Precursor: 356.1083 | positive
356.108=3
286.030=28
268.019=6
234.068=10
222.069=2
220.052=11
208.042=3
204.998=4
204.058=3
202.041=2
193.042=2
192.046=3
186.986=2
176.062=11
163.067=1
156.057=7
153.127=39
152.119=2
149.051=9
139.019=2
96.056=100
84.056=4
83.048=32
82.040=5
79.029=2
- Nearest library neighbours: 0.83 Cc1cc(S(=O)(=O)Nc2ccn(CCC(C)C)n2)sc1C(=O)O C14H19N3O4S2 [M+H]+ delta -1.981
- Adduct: [M+H]+
- Exact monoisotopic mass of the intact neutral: 355.1002
- Give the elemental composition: C15H18FN3O4S
- Assign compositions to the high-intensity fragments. 286.030 C10H9FN3O4S+, 268.019 C10H7FN3O3S+, 96.056 C4H6N3+
- What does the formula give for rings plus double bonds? 8
- Inferred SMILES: c1(NS(=O)(=O)c2ccc(C(=O)O)c(F)c2)ccn(CCC(C)C)n1
- Instrument: Bruker timsTOF Pro 2
- CE: 40 eV
- Collision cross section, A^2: 185.1
